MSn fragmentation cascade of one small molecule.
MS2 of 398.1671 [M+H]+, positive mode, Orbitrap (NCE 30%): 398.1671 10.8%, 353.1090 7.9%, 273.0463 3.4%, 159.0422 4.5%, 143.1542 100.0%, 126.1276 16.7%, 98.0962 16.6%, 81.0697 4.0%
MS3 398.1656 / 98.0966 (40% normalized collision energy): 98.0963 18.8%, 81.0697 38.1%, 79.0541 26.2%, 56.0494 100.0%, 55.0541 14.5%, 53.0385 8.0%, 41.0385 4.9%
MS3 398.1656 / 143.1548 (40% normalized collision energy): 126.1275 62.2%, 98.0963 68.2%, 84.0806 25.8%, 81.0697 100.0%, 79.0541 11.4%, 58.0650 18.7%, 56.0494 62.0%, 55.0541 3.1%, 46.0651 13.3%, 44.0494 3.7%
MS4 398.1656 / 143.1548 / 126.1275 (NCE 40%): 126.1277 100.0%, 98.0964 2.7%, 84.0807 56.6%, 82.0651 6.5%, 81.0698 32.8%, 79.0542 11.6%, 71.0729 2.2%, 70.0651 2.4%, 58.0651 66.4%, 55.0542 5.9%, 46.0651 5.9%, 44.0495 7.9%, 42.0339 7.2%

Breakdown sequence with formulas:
C17H22F6N3O+, minus C11H10F6N2O gives C6H12N+
C17H22F6N3O+, minus C9H3F6NO gives C8H19N2+, minus H3N gives C8H16N+
Assigned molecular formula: C17H21F6N3O. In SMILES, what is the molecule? FC(F)(F)c1cc(NC(=O)NC2CCCCC2N(C)C)cc(C(F)(F)F)c1.
